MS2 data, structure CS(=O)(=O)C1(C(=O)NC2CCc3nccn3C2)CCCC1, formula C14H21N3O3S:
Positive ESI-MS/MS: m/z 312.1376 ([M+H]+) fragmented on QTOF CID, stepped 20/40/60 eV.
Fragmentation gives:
# Product m/z	Abund
82.0533	8
95.0497	3
95.0609	11
119.0611	10
120.0686	8
121.0765	14
136.0877	15
139.0871	4
164.0824	6
204.1139	4
205.1211	4
232.1453	24
233.1522	12
312.1390	100
